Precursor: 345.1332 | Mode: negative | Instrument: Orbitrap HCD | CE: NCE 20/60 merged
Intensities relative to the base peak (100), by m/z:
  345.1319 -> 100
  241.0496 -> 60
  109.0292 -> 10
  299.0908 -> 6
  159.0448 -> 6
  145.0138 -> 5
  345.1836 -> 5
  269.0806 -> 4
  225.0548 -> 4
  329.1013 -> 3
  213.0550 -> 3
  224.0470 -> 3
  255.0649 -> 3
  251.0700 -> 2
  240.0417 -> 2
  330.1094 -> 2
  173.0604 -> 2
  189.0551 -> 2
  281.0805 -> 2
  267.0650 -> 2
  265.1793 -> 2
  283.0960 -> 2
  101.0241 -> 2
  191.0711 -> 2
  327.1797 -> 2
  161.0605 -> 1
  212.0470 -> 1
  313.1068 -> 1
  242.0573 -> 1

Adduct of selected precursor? [M-H]-. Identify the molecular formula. C19H22O6. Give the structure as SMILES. COc1cc2c(cc1O)C(c1ccc(O)c(O)c1)C(CO)C(CO)C2. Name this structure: Isotaxiresinol. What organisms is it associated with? Taxus wallichiana, Taxus cuspidata, Taxus baccata.
